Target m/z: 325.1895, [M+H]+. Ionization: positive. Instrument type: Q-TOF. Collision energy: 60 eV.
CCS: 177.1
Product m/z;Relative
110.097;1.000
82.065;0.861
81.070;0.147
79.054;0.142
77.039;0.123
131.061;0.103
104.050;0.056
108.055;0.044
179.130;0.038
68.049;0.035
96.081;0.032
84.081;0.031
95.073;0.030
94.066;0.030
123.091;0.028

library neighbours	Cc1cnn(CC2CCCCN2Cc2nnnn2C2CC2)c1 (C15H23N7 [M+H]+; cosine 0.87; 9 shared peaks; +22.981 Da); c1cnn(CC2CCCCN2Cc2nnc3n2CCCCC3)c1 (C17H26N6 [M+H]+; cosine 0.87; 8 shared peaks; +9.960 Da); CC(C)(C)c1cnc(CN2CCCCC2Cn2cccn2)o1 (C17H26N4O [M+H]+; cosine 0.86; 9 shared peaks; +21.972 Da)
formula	C16H20N8
diagnostic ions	84.081 = tetrahydropyridinium (piperidine type); 77.039 = phenyl
smiles	C(C1CCCCN1Cc1nnnn1-c1ccccc1)n1cncn1
name	1-[(1-phenyl-1H-1,2,3,4-tetrazol-5-yl)methyl]-2-[(1H-1,2,4-triazol-1-yl)methyl]piperidine
